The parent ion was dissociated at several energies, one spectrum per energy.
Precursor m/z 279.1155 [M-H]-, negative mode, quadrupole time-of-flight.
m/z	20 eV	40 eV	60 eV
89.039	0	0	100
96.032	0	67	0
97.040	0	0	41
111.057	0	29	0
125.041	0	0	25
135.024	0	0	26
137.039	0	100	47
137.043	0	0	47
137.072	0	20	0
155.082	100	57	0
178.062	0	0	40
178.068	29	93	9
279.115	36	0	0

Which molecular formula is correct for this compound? C14H17FN2O3
Please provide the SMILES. CC(O)CNC(=O)NC(C)c1cc2cccc(F)c2o1
